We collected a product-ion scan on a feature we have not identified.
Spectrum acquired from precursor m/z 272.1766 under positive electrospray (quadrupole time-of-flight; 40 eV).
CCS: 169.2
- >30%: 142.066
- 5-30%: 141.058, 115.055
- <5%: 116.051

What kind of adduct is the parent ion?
[M+H]+
What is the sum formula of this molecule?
C16H21N3O
Putative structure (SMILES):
CC(C)C(C)(NCc1ccc2ncccc2c1)C(N)=O
